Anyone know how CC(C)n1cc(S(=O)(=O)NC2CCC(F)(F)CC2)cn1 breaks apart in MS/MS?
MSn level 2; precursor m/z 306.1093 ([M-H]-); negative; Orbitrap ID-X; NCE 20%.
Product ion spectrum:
+++ above 30% of base peak: 306.109
++ 5-30%: 109.077 286.103
+ below 5%: 185.089
